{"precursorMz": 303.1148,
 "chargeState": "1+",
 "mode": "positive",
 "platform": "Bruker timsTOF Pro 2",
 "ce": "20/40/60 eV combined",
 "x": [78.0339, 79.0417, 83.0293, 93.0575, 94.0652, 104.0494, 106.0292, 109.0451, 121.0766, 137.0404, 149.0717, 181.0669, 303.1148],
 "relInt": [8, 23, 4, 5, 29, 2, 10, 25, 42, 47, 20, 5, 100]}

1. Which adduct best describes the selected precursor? [M+H]+
2. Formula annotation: C16H15FN2O3
3. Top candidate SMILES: Cc1cc(F)cc(C(=O)OCCNC(=O)c2ccncc2)c1
